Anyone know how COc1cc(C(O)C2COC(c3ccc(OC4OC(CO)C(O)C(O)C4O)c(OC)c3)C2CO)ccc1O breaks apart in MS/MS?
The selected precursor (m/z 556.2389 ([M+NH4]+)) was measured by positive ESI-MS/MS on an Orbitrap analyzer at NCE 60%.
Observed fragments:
137.0597  100%; 187.0755  32%; 129.0699  28%; 175.0756  27%; 131.0492  24%; 157.0648  23%; 189.0912  13%; 174.0678  11%; 160.0520  8%; 103.0541  7%; 163.0754  7%; 219.0807  6%; 122.0363  6%; 231.0808  5%; 279.1019  5%; 248.0835  5%; 263.1067  5%; 161.0598  5%; 125.0596  5%; 291.1022  4%
